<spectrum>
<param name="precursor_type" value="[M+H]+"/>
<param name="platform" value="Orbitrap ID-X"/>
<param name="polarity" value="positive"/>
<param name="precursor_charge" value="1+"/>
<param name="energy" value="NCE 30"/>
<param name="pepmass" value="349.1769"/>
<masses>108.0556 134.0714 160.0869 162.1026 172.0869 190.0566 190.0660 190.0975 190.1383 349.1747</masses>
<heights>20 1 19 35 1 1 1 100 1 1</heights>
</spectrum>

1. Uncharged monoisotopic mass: 348.1699
2. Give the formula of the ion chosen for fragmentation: C19H21N6O+
3. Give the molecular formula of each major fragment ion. 190.0975 C10H12N3O+, 162.1026 C9H12N3+, 160.0869 C9H10N3+, 108.0556 C5H6N3+
4. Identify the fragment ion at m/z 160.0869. C9H10N3+
5. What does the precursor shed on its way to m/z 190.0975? C9H9N3
6. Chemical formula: C19H20N6O
7. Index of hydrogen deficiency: 13
8. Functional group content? amide, benzene ring, piperidine, imidazole
9. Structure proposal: O=C(Nc1ccc(-c2cnc[nH]2)cc1)C1CCN(c2cnccn2)CC1
